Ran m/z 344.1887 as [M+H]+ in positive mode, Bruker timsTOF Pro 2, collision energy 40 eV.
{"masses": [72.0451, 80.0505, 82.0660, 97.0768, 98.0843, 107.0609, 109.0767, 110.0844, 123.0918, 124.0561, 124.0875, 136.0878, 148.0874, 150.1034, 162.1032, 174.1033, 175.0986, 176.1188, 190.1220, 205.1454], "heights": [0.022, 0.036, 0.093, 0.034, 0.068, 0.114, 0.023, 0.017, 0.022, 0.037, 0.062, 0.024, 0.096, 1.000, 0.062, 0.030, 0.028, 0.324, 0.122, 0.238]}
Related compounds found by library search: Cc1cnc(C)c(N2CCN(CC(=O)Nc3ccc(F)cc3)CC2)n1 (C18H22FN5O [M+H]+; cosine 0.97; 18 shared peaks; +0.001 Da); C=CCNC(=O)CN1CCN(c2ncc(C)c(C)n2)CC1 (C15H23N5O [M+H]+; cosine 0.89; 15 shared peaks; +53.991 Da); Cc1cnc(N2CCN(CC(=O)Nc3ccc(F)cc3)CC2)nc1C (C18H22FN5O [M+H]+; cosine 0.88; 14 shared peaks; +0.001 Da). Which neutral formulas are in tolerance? C15H31F2NOS2 (-0.3 ppm), C18H22FN5O (+1.7 ppm), C14H31Cl2N3O2 (+6.1 ppm), C13H28F2N3O3P (-6.4 ppm), C13H29NO9 (-8.2 ppm); 36 CHNOPSFCl formulas within 10 ppm. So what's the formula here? C18H22FN5O. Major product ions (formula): 148.0874 C8H10N3+, 124.0561 C7H7FN+, 107.0609 C6H7N2+, 98.0843 C5H10N2+, 82.0660 C5H8N+. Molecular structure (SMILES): Cc1cnc(C)c(N2CCN(CC(=O)Nc3ccccc3F)CC2)n1.
